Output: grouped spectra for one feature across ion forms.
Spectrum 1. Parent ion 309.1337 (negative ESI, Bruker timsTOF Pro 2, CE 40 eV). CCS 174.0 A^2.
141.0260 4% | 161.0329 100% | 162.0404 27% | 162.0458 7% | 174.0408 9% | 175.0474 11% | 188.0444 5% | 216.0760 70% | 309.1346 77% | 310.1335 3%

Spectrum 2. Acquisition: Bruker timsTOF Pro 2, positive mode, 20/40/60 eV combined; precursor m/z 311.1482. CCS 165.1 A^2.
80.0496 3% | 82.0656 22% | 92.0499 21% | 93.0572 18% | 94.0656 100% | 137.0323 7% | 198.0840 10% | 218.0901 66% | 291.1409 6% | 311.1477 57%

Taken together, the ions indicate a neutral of 310.1410 from 309.1337 as [M-H]-, 310.1409 from 311.1482 as [M+H]+.
Formula: C15H17F3N4
Fragments: from the [M+H]+ precursor, 218.0901 C9H11F3N3+; 198.0840 C9H10F2N3+; 94.0656 C6H8N+; 92.0499 C6H6N+; 82.0656 C5H8N+
Smiles: c1(CN2CCC(c3nc(C(F)(F)F)c[nH]3)CC2)cccnc1
Name: 3-({4-[4-(trifluoromethyl)-1H-imidazol-2-yl]piperidin-1-yl}methyl)pyridine
